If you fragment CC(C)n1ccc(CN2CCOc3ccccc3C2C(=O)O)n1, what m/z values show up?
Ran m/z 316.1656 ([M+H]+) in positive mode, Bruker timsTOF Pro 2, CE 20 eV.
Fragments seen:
pic 81.0452 / 9 <C4H5N2+>, pic 123.0923 / 100 <C7H11N2+>, pic 270.1606 / 23 <C16H20N3O+>, pic 272.1763 / 9 <C16H22N3O+>, pic 316.1658 / 40 <C17H22N3O3+>
Collision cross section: 171.9
